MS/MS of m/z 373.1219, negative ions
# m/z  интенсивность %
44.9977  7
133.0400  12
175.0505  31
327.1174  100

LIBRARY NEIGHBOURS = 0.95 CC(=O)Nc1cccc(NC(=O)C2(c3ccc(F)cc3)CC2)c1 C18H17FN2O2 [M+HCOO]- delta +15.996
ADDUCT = [M+HCOO]-
CANDIDATE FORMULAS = C17H22ClFO3 (-1.4 ppm), C18H20N2O2S (-2.6 ppm), C12H19F3N2O5 (-2.8 ppm), C10H19ClF2N6O2 (+3.3 ppm), C14H23ClF2O4 (-4.9 ppm); 32 CHNOPSFCl formulas within 5 ppm
FORMULA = C18H20N2O2S
SMILES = CC(=O)Nc1cccc(NC(=O)C2(c3cccs3)CCCC2)c1
INSTRUMENT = Orbitrap ID-X
COLLISION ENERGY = stepped or merged NCE 15/20/60
